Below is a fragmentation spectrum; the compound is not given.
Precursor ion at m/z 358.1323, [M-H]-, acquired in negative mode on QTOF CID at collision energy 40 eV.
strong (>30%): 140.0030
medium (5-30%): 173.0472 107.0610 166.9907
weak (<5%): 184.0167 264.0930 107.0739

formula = C19H22ClN3O2
smiles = CCOc1c(Cl)cccc1CC(=O)NC1CCCc2nc(C)ncc21
